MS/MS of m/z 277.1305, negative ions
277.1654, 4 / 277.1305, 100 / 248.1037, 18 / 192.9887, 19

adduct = [M-H]-
formula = C13H18N4O3
fragments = 248.1037 C12H14N3O3-
groups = amide; lactam; pyrazole
smiles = O=C1CC(C(=O)Nc2cnn(CC3CCCO3)c2)CN1
instrument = Orbitrap ID-X
collision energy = NCE 20
